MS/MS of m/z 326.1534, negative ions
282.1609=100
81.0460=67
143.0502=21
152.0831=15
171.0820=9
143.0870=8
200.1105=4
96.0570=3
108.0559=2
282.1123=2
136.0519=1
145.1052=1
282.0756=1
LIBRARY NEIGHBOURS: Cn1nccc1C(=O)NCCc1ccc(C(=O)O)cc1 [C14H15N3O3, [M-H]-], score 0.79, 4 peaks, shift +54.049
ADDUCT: [M-H]-
FORMULA: C18H21N3O3
FRAGMENTS: 282.1609 C17H20N3O-; 171.0820 C12H11O-; 152.0831 C7H10N3O-; 143.0502 C10H7O-; 81.0460 C4H5N2-
SMILES: Cn1nccc1C(NC(=O)CC1CCCc2ccccc21)C(=O)O
NAME: 2-(1-methyl-1H-pyrazol-5-yl)-2-[2-(1,2,3,4-tetrahydronaphthalen-1-yl)acetamido]acetic acid
INSTRUMENT: Bruker timsTOF Pro 2
COLLISION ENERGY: 40 eV
CCS: 186.4
